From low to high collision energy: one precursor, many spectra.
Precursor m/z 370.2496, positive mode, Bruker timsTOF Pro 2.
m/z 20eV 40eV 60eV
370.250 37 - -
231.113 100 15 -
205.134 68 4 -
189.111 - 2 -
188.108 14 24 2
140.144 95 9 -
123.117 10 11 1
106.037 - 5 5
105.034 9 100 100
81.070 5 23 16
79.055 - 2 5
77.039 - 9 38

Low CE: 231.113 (C13H15N2O2+) most intense. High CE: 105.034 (C7H5O+) most intense.
Adduct	[M+H]+
Fragments	231.113 C13H15N2O2+, 205.134 C12H17N2O+, 188.108 C12H14NO+, 140.144 C9H18N+, 123.117 C9H15+, 105.034 C7H5O+, 81.070 C6H9+, 77.039 C6H5+
Formula	C22H31N3O2
Smiles	O=C(NC1CCN(C(=O)c2ccccc2)CC1)NC1CC1C1CCCCC1
